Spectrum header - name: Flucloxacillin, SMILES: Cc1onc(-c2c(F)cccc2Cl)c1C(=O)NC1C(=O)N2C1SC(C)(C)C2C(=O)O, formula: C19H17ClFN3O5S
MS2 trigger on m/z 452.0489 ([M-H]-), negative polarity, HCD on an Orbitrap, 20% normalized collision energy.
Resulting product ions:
Large: [290.9992 [C13H8ClN2O2S-], 311.0054]
Medium: [388.0521 [C18H15ClN3O3S-], 275.0287]
Small: [233.0116 [C11H6ClN2O2-], 154.0325 [C7H8NOS-], 247.9931, 248.9887]
